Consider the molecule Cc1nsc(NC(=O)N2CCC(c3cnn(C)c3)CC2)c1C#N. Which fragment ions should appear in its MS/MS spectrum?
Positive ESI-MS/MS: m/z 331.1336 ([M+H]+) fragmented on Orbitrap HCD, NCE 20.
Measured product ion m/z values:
166.1339 (100) C9H16N3+ / 192.1132 (89) C10H14N3O+ / 331.1337 (51) C15H19N6OS+ / 166.0071 (15) C6H4N3OS+ / 164.0819 (7) C8H10N3O+ / 149.1073 (5) C9H13N2+ / 84.0807 (3) C5H10N+
